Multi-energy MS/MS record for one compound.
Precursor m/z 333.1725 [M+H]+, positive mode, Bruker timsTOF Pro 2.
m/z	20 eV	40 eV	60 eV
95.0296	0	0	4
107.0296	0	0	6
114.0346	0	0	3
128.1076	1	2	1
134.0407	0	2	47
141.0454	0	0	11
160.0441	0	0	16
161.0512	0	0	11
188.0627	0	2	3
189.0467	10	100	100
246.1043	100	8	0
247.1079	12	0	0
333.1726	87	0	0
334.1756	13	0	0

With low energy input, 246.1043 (C13H13FN3O+) is the prominent product ion; with high energy input, 189.0467 (C10H6FN2O+) is.
Q: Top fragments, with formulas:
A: 246.1043 C13H13FN3O+; 189.0467 C10H6FN2O+; 161.0512 C9H6FN2+; 160.0441 C9H5FN2+
Q: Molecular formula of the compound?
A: C17H21FN4O2
Q: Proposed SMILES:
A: Fc1ccc(-n2ccc(C(=O)NCC(C)N3CCOCC3)n2)cc1
